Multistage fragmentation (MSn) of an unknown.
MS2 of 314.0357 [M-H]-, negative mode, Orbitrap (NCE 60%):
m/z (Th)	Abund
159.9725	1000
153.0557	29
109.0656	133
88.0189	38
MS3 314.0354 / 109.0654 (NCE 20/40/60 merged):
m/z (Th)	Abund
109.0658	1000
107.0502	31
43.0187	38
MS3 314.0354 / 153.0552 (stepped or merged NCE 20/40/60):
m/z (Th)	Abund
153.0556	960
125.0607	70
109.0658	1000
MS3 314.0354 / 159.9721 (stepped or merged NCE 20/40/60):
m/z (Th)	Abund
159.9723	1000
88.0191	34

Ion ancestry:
C14H14Cl2NO3-, minus C7H5Cl2NO2 gives C7H9O-
C14H14Cl2NO3-, minus C6H5Cl2N gives C8H9O3-
C14H14Cl2NO3-, minus C8H10O3 gives C6H4Cl2N-
1. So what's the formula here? C14H15Cl2NO3
2. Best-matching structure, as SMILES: O=C(O)C1CCCCC1C(=O)Nc1cc(Cl)cc(Cl)c1
3. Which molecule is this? (1R,2S)-VU0155041
